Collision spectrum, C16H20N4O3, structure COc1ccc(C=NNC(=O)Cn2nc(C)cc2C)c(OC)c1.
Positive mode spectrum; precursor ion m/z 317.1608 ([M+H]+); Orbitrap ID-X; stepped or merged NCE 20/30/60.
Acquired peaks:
(317.161;100) (C16H21N4O3+);(221.092;31) (C11H13N2O3+);(193.097;19) (C10H13N2O2+);(178.086;13);(166.086;35) (C9H12NO2+);(164.071;9) (C9H10NO2+);
(152.082;9) (C7H10N3O+);(124.087;24) (C6H10N3+);(120.057;8) (C8H8O+);(109.076;63) (C6H9N2+);(97.076;43) (C5H9N2+);(82.065;8)
